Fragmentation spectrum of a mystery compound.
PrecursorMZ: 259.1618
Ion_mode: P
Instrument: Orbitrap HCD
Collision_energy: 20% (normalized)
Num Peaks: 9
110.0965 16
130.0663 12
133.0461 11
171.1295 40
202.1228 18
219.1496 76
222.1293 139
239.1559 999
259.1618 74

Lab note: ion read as [M+H]+, so M = 259.1618 - 1.0073 = 258.1545 Da.
Searched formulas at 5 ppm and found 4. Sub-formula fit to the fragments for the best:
C13H20F2N2O +0.6 ppm, 82%
C15H24ClF -2.1 ppm, 0%
C8H18N8O2 -2.9 ppm, 1%
Evidence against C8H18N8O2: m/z 239.1559 is matched only by C13H20FN2O+ from C13H20F2N2O.
Note: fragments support C13H20F2N2O best. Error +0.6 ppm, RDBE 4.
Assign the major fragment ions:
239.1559 C13H20FN2O+, loss of hydrogen fluoride (FH)
222.1293 C13H17FNO+, loss of FH4N
219.1496 C13H19N2O+, loss of F2H2
171.1295 C9H16FN2+, loss of C4H5FO
Parts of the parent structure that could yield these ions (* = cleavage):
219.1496 *C(*)(C)C1(C(=O)N2CC3CCCC3(N)C2)CC1
Pretty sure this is CC(F)(F)C1(C(=O)N2CC3CCCC3(N)C2)CC1 - formula checks out as C13H20F2N2O.
